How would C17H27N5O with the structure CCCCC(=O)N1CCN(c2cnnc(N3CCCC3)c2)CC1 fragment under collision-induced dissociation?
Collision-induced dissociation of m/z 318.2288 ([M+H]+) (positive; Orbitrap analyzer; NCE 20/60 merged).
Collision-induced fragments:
over 30% at m/z 318.2286 [C17H28N5O+].
5 to 30% at m/z 57.0697 [C4H9+], 70.0649 [C4H8N+], 95.0853, 154.1223 [C9H16NO+], 177.1134 [C9H13N4+], 191.1289 [C10H15N4+], 234.1713 [C12H20N5+].
up to 5% at m/z 122.0963 [C8H12N+], 165.1132 [C8H13N4+], 171.1490 [C9H19N2O+].
